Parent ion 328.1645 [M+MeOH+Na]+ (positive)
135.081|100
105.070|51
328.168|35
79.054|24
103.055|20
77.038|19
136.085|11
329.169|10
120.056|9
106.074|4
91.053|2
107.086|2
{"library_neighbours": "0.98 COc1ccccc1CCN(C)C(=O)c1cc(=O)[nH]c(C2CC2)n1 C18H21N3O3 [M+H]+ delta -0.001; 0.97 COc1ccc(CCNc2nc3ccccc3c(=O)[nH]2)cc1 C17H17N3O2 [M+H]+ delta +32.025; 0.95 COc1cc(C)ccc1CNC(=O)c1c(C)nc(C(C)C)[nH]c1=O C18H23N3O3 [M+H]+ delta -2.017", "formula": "C15H19N3O2", "precursor_ion": "C16H23N3NaO3+", "rdbe": "8", "smiles": "Cc1noc(C)c1N(C)C(=O)CC(N)c1ccccc1", "name": "3-amino-N-(3,5-dimethyl-1,2-oxazol-4-yl)-N-methyl-3-phenylpropanamide", "instrument": "Bruker timsTOF Pro 2", "collision_energy": "20/40/60 eV combined", "ccs": "170.0"}
